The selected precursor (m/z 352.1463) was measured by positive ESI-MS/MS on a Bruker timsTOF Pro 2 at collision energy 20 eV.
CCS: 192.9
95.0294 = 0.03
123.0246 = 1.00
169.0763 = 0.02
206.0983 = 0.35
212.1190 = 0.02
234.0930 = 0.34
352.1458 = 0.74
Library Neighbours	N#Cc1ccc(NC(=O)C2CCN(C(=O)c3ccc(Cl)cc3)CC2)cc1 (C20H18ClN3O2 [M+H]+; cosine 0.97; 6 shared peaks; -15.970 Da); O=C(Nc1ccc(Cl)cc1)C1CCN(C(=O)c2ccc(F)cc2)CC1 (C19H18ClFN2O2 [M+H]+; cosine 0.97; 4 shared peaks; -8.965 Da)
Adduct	[M+H]+
Neutral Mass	351.1383
Formula	C20H18FN3O2
Name	N-(4-cyanophenyl)-1-(4-fluorobenzoyl)piperidine-4-carboxamide
Smiles	N#Cc1ccc(NC(=O)C2CCN(C(=O)c3ccc(F)cc3)CC2)cc1
